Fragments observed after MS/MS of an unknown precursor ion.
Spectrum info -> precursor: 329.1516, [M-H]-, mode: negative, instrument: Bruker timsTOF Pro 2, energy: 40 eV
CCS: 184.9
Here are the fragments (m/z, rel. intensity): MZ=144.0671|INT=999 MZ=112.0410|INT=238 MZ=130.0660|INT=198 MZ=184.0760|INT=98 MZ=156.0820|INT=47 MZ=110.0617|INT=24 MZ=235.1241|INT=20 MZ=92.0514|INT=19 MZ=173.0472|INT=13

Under [M-H]-, neutral M equals 329.1516 + 1.0073 = 330.1589 Da.
48 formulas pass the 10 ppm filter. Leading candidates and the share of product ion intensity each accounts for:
C15H23FN2O5 -0.7 ppm, 91%
C11H22N8O2S +0.7 ppm, 93%
C18H22N2O4 +2.8 ppm, 100%
C12H23N6O3P +5.9 ppm, 99%
C11H19FN8O3 +7.5 ppm, 99%
Selected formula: C18H22N2O4 (error +2.8 ppm, RDBE 9).
Fragment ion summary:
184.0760 C12H10NO-, loss of C6H11NO3
156.0820 C11H10N-, loss of C7H11NO4
144.0671 C6H10NO3-, loss of C12H11NO
130.0660 C9H8N-, loss of C9H13NO4
112.0410 C5H6NO2-, loss of C13H15NO2
Substructure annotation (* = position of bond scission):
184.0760 *C(=O)CCc1c[nH]c2c(C)cccc12
156.0820 *CCc1c[nH]c2c(C)cccc12
144.0671 *N1CC(OC)CC1C(=O)O
130.0660 *c1c[nH]c2c(C)cccc12
The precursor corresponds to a C18H22N2O4 species with structure COC1CC(C(=O)O)N(C(=O)CCc2c[nH]c3c(C)cccc23)C1.
